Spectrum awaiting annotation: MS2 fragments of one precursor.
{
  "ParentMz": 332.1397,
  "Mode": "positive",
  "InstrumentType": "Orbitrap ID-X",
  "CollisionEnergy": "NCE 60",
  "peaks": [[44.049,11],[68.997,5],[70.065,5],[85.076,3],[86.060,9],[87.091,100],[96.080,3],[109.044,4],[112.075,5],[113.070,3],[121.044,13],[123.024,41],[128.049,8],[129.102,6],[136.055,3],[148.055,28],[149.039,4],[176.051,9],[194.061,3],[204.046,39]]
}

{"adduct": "[M+H]+", "formula": "C17H18FN3O3", "smiles": "CC(=O)N1CCN(C(=O)Cc2cc(-c3ccc(F)cc3)on2)CC1"}
